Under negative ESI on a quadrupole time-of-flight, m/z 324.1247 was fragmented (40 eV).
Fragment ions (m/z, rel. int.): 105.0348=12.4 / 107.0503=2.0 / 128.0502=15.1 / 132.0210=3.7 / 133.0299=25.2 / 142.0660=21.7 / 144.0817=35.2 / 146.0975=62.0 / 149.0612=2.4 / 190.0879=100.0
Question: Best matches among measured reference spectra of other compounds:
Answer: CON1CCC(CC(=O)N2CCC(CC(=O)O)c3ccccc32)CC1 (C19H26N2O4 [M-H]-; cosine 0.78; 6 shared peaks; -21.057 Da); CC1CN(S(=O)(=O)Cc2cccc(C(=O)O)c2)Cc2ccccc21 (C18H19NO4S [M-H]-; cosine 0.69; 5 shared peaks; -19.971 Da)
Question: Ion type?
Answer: [M-H]-
Question: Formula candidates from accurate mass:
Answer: C14H22F3NO2S (-1.1 ppm), C19H19NO4 (+1.7 ppm), C11H21ClF5N3 (-7.5 ppm), C13H24ClNO6 (+8.5 ppm); 44 CHNOPSFCl formulas within 10 ppm
Question: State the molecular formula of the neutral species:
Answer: C19H19NO4
Question: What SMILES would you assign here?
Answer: O=C(O)CC1CCN(C(=O)Cc2ccc(O)cc2)c2ccccc21
